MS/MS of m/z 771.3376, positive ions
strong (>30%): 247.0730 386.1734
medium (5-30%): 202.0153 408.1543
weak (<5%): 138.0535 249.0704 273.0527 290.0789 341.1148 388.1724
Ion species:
[2M+H]+
Formula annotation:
C15H26F3N3O3S
Structural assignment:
CN(C)S(=O)(=O)C1CN(C(=O)NCC2CC(C)(C)C2)CC1C(F)(F)F
Which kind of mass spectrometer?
Bruker timsTOF Pro 2
CE:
stepped 20/40/60 eV
CCS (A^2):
267.8
